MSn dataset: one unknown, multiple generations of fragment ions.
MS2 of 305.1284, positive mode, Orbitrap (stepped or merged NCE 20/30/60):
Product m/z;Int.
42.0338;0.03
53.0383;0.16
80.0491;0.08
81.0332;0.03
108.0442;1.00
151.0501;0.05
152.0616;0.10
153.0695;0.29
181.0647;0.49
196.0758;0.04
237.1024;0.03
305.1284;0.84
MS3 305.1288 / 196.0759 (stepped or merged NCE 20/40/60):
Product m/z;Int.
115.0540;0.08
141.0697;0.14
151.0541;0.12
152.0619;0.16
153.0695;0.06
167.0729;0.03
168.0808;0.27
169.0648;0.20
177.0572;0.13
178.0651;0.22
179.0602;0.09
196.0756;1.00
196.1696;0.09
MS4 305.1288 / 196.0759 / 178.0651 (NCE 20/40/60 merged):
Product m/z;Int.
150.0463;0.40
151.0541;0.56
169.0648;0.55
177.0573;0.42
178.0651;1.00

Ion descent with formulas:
C19H17N2O2+, minus C6H7NO gives C13H10NO+, minus H2O gives C13H8N+
- Precursor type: [M+H]+
- Best-fit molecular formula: C19H16N2O2
- SMILES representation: CC(=NNC(=O)c1ccc(-c2ccccc2)cc1)c1ccco1
- What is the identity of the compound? N'-[1-(2-furyl)ethylidene][1,1'-biphenyl]-4-carbohydrazide
